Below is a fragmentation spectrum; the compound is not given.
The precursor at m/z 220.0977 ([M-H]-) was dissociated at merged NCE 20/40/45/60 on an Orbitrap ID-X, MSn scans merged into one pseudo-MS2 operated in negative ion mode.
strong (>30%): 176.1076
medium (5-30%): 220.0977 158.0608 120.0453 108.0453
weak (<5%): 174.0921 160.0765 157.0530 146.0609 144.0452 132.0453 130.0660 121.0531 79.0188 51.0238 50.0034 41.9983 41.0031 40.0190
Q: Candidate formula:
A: C12H15NO3
Q: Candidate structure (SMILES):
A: CC1(C)CCc2[nH]c(=O)c(C(=O)O)cc2C1
